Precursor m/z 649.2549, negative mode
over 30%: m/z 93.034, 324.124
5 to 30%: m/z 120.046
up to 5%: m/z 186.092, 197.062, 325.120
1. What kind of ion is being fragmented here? [2M-H]-
2. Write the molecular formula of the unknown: C19H19NO4
3. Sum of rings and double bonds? 11
4. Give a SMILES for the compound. c1ccc(C(=O)N2CCC(Oc3ccccc3)CC2)cc1C(=O)O
5. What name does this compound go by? 3-(4-phenoxypiperidine-1-carbonyl)benzoic acid
6. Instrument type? Bruker timsTOF Pro 2
7. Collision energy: 60 eV
8. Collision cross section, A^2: 262.4
